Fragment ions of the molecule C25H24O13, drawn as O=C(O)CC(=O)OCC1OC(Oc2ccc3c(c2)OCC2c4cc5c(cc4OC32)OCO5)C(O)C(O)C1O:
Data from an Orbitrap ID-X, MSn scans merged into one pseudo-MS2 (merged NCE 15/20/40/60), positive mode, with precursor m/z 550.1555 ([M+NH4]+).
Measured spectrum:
(53.002, 17)[C3HO+] (55.018, 5)[C3H3O+] (65.039, 6)[C5H5+] (67.054, 11) (68.997, 4)[C3HO2+] (93.034, 11)[C6H5O+] (95.049, 8)[C6H7O+] (121.028, 9)[C7H5O2+] (123.044, 65)[C7H7O2+] (127.039, 3)[C6H7O3+] (147.044, 4)[C9H7O2+] (151.039, 91)[C8H7O3+] (165.055, 5)[C9H9O3+] (175.039, 17)[C10H7O3+] (285.076, 100)[C16H13O5+] (309.076, 7)[C18H13O5+] (327.086, 10)[C18H15O6+] (351.086, 4)[C20H15O6+] (371.097, 5)[C16H19O10+] (533.128, 4)[C25H25O13+]
